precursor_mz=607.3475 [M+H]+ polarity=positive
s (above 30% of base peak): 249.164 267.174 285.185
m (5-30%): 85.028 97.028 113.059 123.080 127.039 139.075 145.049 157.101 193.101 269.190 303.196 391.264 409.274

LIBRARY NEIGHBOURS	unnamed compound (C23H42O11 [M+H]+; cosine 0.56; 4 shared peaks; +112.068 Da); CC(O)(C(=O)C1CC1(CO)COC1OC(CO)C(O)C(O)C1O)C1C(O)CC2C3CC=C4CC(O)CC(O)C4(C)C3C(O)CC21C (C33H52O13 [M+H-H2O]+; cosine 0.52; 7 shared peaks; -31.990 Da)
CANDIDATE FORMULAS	C33H50O10 (-0.3 ppm), C29H58Cl2F2N2S2 (+2.6 ppm), C40H44F2N2O (-3.2 ppm), C28H51ClF4N2O5 (-3.4 ppm); 179 CHNOPSFCl formulas within 5 ppm
FORMULA	C33H50O10
PRECURSOR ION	C33H51O10+
FRAGMENTS	285.185 C19H25O2+; 267.174 C19H23O+; 249.164 C19H21+
NP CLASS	Terpenoids > Steroids
NAME	(1beta,3beta,9xi,11alpha,14xi)-1,3,11-Trihydroxyfurosta-5,20(22),25-trien-27-yl beta-D-glucopyranoside
SMILES	C1(O)CC2=CCC3C4CC5OC(CCC(=C)COC6OC(CO)C(O)C(O)C6O)=C(C)C5C4(C)CC(O)C3C2(C)C(O)C1
MAIN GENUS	Helleborus
INSTRUMENT	Orbitrap ID-X
COLLISION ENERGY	NCE 30%
